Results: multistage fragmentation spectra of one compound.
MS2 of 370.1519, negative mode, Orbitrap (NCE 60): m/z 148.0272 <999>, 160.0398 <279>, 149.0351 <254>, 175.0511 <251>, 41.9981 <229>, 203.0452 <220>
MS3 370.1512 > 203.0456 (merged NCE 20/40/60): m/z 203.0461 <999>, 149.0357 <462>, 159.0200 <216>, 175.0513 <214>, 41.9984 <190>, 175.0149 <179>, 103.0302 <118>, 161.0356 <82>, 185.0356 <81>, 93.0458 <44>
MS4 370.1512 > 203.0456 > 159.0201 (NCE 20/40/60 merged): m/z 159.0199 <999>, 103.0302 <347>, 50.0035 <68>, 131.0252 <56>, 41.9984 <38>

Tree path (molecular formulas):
C18H20N5O4- -(C8H13N3O)-> C10H7N2O3- -(C2H4O)-> C8H3N2O2-
Anyone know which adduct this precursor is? [M-H]-. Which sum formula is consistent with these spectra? C18H21N5O4. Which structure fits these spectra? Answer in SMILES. Cc1noc(C2CCN(C(=O)Nc3ccc4c(c3)NC(=O)C(C)O4)CC2)n1.
